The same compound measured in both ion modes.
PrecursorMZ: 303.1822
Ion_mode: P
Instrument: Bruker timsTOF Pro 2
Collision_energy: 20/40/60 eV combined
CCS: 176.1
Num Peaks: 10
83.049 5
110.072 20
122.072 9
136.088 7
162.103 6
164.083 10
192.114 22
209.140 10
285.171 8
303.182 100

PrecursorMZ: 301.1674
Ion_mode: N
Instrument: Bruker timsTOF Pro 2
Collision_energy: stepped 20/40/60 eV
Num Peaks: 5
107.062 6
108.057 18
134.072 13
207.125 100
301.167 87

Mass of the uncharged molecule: 302.1749 from 303.1822 as [M+H]+; 302.1747 from 301.1674 as [M-H]-.
formula	C16H22N4O2
fragments	from the [M-H]- precursor, 207.125 C10H15N4O-; 134.072 C7H8N3-; 108.057 C5H6N3-; 107.062 C6H7N2-
smiles	Cc1nccc(NC2COCCC2NC(=O)C2CC=CC2)n1
